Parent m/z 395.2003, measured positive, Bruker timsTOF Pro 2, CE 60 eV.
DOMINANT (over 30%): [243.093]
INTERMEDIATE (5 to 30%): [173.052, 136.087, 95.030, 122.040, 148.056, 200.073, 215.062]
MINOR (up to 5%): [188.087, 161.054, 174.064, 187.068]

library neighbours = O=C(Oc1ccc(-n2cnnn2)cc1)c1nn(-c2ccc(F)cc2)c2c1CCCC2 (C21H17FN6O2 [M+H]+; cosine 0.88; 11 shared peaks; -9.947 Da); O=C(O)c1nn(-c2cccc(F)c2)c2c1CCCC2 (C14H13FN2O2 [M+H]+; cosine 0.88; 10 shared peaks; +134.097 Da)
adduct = [M+H]+
candidate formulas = C13H30N8O2S2 (-0.7 ppm), C21H23FN6O (+3.3 ppm), C16H30N2O9 (-5.3 ppm); 87 CHNOPSFCl formulas within 10 ppm
formula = C21H23FN6O
precursor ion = C21H24FN6O+
smiles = Cc1nnc2n1CC(NC(=O)c1nn(-c3cccc(F)c3)c3c1CCCC3)CC2
